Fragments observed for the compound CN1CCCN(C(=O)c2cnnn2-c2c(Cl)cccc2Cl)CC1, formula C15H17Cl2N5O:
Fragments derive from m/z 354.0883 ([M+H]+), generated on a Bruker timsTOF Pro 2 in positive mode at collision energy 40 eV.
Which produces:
#mass  RelativeIntensity  assignment
85.077  8  C4H9N2+
98.061  8  C5H8NO+
98.084  9  C5H10N2+
112.100  13  C6H12N2+
113.071  100  C5H9N2O+
113.108  10  C6H13N2+
115.123  16  C6H15N2+
122.061  8  C7H8NO+
125.071  8  C6H9N2O+
141.103  15  C7H13N2O+
171.972  7
173.988  7
183.972  12
185.988  32
188.003  16
211.967  24
CCS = 174.3
